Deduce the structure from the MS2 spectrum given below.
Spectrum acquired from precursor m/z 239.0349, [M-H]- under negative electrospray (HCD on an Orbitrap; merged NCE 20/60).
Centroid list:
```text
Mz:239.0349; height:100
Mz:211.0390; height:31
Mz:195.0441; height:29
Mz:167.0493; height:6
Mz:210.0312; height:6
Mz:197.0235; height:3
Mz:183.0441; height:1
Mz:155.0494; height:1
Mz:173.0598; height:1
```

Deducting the [M-H]- adduct from the precursor gives 239.0349 + 1.0073 = 240.0422 Da.
Searched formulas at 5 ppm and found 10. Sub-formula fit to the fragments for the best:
C14H8O4 -0.3 ppm, 98%
C12H10F2OS +0.6 ppm, 60%
C6H10ClFN4O3 -1.5 ppm, 100%
C9H9ClN4O2 +3.2 ppm, 3%
C8H9N4O3P +4.0 ppm, 3%
Equal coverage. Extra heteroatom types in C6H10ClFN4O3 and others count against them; C14H8O4 stands (-0.3 ppm, RDBE 11).
Observed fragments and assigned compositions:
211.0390 C13H7O3-, loss of carbon monoxide (CO)
210.0312 C13H6O3-, loss of CHO
195.0441 C13H7O2-, loss of CO2
167.0493 C12H7O-, loss of C2O3
Natural-product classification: Polyketides / Polycyclic aromatic polyketides
Name: Xanthopurpurin; Formula: C14H8O4; SMILES: O=C1c2ccccc2C(=O)c2c(O)cc(O)cc21
